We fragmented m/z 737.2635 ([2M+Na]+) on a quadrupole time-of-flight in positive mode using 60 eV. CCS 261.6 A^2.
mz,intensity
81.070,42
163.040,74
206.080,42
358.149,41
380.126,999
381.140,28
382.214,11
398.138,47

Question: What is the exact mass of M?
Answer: 357.1376
Question: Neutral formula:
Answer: C20H20FNO4
Question: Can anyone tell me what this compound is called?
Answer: 4-(2,3-dihydro-1,4-benzodioxine-5-carbonyl)-2-(4-fluoro-3-methylphenyl)morpholine
Question: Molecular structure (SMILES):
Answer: Cc1cc(C2CN(C(=O)c3cccc4c3OCCO4)CCO2)ccc1F
